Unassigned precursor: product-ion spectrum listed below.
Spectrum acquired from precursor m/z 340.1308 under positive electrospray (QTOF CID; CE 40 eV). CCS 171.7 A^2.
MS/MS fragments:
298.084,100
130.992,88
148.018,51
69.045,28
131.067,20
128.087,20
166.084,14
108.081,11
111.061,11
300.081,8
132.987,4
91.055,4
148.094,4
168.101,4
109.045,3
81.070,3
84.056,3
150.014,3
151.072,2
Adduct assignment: [M+H]+
Best-fit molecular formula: C13H20F3N3O2S
SMILES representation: CC(C)n1cc(S(=O)(=O)NC2CCCCC2C(F)(F)F)cn1
So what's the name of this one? 1-(propan-2-yl)-N-[2-(trifluoromethyl)cyclohexyl]-1H-pyrazole-4-sulfonamide
